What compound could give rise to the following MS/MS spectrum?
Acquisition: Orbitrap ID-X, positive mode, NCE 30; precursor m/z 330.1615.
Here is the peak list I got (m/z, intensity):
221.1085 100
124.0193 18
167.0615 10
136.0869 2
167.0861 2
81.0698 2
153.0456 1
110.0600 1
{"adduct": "[M+H]+", "formula": "C18H20FN3O2", "smiles": "Cc1cccc(OCC2CCCN(C(=O)c3ccncc3F)C2)n1"}
